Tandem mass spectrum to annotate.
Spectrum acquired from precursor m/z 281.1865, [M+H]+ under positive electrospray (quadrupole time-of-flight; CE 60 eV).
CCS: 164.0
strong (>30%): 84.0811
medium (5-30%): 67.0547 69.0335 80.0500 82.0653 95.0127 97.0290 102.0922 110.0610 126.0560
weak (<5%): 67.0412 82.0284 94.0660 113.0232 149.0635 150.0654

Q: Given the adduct [M+H]+, what is the neutral mass? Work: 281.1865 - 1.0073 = 280.1792 Da.
Within 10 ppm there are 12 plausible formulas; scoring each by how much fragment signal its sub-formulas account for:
C8H24N8OS -0.6 ppm, 73%
C15H24N2O3 +1.9 ppm, 97%
C13H21FN6 -7.0 ppm, 84%
Fragment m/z 97.0290 (C5H5O2+) is derivable from C15H24N2O3 only; C13H21FN6 lacks the atoms for it.
best_formula=C15H24N2O3 ppm_error=+1.9 rdbe=5
Fragment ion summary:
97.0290 C5H5O2+, loss of C10H20N2O
95.0127 C5H3O2+, loss of C10H22N2O
84.0811 C5H10N+, loss of C10H15NO3; tetrahydropyridinium (piperidine type)
82.0653 C5H8N+, loss of C10H17NO3
69.0335 C4H5O+, loss of C11H20N2O2
Structural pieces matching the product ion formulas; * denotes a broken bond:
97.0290 *C(=O)C1(C(*)=O)CC1
95.0127 *C(=O)C1(C(*)=O)CC1
84.0811 *C1CCCN(*)C1
82.0653 *C1CCCN(*)C1
Hence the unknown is C1CC(OCC2CC2)CN(C(=O)C2(C(=O)NC)CC2)C1, corresponding to C15H24N2O3.
